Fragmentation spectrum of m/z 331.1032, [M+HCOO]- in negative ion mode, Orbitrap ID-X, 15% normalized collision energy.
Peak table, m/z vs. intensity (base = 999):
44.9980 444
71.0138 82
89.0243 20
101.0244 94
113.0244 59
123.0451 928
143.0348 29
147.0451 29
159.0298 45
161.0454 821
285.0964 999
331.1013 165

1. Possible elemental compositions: C13H18O7 (-0.9 ppm), C8H15N8O2P (-2.0 ppm), C9H15ClN8O (-2.6 ppm), C12H13F3N4O (+3.0 ppm), C12H16F2N4S (-4.8 ppm); 19 CHNOPSFCl formulas within 5 ppm
2. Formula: C13H18O7
3. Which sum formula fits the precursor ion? C14H19O9-
4. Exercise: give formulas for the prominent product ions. 161.0454 C6H9O5-, 159.0298 C6H7O5-, 123.0451 C7H7O2-, 113.0244 C5H5O3-, 101.0244 C4H5O3-, 71.0138 C3H3O2-, 44.9980 CHO2-
5. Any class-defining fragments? 113.0244 = hexuronic-acid or hexose ring fragment
6. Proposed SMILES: Cc1cc(O)cc(OC2OC(CO)C(O)C(O)C2O)c1
7. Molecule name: Orcinol glucoside
